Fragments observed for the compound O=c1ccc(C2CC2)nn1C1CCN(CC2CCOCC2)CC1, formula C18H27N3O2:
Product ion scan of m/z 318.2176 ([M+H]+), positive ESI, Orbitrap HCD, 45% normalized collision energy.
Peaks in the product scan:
# MEDIUM
67.0541 [C5H7+] 69.0697 [C5H9+] 128.1068 [C7H14NO+] 203.1178 [C12H15N2O+] 318.2175 [C18H28N3O2+]
# STRONG
97.0646 [C6H9O+] 99.0803 [C6H11O+] 182.1539 [C11H20NO+]
